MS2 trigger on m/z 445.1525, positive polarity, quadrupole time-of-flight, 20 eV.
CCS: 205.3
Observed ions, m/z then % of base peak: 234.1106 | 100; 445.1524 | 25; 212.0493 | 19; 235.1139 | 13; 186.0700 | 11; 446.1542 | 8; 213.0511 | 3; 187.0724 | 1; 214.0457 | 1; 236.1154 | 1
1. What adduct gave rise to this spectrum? [M+H]+
2. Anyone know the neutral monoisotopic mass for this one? 444.1443
3. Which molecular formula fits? C19H23F3N4O3S
4. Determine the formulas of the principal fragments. 234.1106 C11H15F3NO+; 186.0700 C7H12N3OS+
5. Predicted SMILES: O=C(NCC(CO)Cc1ccccc1C(F)(F)F)Nc1nnc(C2CCOCC2)s1
